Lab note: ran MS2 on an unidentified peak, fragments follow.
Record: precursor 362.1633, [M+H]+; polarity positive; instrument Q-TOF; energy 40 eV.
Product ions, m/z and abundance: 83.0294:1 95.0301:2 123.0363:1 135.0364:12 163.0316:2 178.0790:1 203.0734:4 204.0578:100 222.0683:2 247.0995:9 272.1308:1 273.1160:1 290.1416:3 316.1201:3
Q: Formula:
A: C17H20FN5O3
Q: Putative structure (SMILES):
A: CCOC(=O)N1CCN(C(=O)c2nc(C)n(-c3ccc(F)cc3)n2)CC1
